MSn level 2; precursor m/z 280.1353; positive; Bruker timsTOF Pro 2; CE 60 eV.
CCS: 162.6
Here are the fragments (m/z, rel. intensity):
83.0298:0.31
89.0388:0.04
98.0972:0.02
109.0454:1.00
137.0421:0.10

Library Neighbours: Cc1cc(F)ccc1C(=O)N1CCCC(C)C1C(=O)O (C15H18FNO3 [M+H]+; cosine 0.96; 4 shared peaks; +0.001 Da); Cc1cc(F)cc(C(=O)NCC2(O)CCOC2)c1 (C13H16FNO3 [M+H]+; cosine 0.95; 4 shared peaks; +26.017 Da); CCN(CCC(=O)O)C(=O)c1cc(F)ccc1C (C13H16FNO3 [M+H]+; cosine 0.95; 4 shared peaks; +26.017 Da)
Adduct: [M+H]+
Neutral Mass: 279.1271
Formula: C15H18FNO3
Smiles: Cc1cc(F)cc(C(=O)N2CCCC(C)C2C(=O)O)c1
